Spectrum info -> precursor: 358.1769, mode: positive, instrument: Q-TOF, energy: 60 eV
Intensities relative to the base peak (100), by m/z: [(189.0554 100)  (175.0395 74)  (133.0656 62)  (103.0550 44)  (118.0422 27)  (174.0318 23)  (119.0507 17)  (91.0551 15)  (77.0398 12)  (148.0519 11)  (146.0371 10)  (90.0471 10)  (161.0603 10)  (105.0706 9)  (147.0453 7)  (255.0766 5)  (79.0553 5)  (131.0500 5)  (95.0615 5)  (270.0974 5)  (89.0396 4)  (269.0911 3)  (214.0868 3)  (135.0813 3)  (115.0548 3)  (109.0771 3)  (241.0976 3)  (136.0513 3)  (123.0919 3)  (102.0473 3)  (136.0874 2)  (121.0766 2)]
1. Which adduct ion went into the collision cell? [M+H]+
2. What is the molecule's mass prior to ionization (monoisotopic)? 357.1689
3. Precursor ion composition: C19H24N3O4+
4. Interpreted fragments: 189.0554 C11H9O3+, 175.0395 C10H7O3+, 133.0656 C9H9O+
5. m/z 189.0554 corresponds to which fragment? C11H9O3+
6. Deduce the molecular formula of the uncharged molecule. C19H23N3O4
7. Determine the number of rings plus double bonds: 10
8. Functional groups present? amide; methoxy; benzene ring; furan; pyrazole
9. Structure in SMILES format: COCCn1nc(C)c(NC(=O)c2oc3c(OC)cccc3c2C)c1C
